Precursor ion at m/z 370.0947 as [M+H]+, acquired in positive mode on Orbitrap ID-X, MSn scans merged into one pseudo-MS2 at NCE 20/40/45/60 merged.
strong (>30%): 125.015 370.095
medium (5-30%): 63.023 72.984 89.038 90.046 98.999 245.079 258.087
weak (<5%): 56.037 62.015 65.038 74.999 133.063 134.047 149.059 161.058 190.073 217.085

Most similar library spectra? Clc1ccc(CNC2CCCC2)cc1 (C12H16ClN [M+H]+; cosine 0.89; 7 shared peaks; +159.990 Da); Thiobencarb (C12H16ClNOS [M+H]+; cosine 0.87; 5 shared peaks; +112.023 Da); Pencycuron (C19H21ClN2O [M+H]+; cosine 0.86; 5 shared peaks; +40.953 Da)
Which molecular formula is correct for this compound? C19H16ClN3O3
Which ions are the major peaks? 125.015 C7H6Cl+; 90.046 C7H6+; 89.038 C7H5+
Do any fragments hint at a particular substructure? 125.015 = chlorobenzyl
Any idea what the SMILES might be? c1ccc(Cl)c(CNc2nccn(-c3ccc4c(c3)OCCO4)c2=O)c1
